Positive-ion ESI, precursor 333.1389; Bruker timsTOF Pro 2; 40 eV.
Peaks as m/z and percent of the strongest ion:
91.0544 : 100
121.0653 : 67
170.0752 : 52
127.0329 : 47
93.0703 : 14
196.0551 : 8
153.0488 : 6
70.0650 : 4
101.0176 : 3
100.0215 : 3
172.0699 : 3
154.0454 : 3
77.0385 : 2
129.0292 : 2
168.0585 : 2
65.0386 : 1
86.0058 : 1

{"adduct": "[M+H]+", "formula": "C16H20N4O2S", "smiles": "COc1ccccc1CNC(=O)N1CCN(c2nccs2)CC1"}
